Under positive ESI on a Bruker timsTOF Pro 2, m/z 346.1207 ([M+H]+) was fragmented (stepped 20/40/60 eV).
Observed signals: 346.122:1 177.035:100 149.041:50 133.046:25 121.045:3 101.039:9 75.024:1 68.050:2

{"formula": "C17H16FN3O4", "smiles": "c1cc2c(cc1F)C=C(C(=O)N1CC(O)CC1c1nc(C)no1)CO2", "name": "(3R,5R)-1-(6-fluoro-2H-chromene-3-carbonyl)-5-(3-methyl-1,2,4-oxadiazol-5-yl)pyrrolidin-3-ol"}
